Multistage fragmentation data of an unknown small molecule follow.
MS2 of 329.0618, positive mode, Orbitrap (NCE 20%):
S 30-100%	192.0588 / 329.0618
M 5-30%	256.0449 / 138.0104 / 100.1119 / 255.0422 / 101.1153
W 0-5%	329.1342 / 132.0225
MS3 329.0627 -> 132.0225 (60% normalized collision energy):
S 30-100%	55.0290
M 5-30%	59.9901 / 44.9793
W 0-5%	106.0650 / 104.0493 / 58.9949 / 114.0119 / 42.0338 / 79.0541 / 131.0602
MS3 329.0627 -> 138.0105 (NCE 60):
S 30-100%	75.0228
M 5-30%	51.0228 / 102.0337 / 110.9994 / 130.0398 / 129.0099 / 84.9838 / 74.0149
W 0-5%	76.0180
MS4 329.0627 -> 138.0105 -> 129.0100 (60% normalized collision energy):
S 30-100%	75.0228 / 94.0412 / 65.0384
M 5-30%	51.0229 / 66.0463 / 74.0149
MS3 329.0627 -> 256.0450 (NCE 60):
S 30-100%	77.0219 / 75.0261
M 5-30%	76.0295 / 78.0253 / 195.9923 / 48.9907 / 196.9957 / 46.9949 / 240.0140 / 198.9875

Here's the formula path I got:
C16H14ClN4S+ -(C9H9N3S)-> C7H5ClN+
Question: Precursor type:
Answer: [M+H]+
Question: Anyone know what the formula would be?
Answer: C16H13ClN4S
Question: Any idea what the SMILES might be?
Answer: c1(Cl)ccccc1C1Nn2c(Cc3ccccc3)nnc2S1
